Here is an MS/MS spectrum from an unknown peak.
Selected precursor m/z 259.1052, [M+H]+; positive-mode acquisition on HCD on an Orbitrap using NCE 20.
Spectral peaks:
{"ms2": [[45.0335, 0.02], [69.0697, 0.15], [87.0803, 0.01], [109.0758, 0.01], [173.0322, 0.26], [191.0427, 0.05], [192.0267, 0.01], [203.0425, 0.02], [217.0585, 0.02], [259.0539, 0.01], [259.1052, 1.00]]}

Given [M+H]+, one obtains M = 259.1052 - 1.0073 = 258.0979 Da.
Formula: C12H13F3N2O, -0.3 ppm, RDBE 6 (one of 12 candidates at 5 ppm).
Interpreting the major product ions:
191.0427 C7H6F3N2O+, loss of C5H8
173.0322 C7H4F3N2+, loss of C5H10O
69.0697 C5H9+, loss of C7H5F3N2O
Substructures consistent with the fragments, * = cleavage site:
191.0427 *N=C(O*)c1cc(C(F)(F)F)ccn1
173.0322 *N=C(*)c1cc(C(F)(F)F)ccn1
69.0697 *CC(*)C(C)C
The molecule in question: (S)-4-Isopropyl-2-(4-(trifluoromethyl)pyridin-2-yl)-4,5-dihydrooxazole (C12H13F3N2O), SMILES CC(C)C1COC(c2cc(C(F)(F)F)ccn2)=N1.
